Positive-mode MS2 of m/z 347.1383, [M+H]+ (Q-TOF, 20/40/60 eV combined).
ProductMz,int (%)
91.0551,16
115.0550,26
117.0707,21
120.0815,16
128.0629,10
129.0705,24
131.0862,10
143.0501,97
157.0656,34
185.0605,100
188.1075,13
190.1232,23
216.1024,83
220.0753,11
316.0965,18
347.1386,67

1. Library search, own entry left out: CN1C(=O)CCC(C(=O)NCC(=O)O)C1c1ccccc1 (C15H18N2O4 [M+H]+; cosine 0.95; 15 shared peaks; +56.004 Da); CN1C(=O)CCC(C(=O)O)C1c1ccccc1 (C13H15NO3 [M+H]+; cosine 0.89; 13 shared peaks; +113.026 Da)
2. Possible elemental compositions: C17H22F3O2P (+0.2 ppm), C16H18F4N2O2 (+1.7 ppm), C14H29ClFO2PS (+3.4 ppm); 79 CHNOPSFCl formulas within 10 ppm
3. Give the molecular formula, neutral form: C16H18F4N2O2
4. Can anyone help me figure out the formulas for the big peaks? 316.0965 C15H14F4NO2+, 216.1024 C13H14NO2+, 188.1075 C12H14NO+, 185.0605 C12H9O2+
5. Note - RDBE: 7
6. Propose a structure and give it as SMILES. CN1C(=O)CCC(C(=O)NCC(F)(F)C(F)F)C1c1ccccc1
